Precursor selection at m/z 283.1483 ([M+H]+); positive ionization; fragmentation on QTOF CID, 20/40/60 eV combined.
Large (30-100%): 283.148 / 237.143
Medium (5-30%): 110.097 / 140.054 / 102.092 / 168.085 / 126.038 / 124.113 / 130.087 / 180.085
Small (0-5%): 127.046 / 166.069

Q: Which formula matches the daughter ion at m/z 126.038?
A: C6H8NS+
Q: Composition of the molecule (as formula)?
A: C14H22N2O2S
Q: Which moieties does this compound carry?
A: carboxylic acid, tertiary amine, piperidine, thiazole
Q: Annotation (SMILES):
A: CCC(C(=O)O)N1CCCC(c2nc(C)c(C)s2)C1
